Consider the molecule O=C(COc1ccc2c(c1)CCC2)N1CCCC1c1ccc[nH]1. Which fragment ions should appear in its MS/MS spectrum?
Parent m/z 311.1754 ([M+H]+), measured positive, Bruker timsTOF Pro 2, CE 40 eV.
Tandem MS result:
intense (>30%) at m/z 80.0496 91.0547 117.0697 119.0873 120.0808 147.0801.
moderate (5-30%) at m/z 103.0538 118.0657.
CCS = 177.5
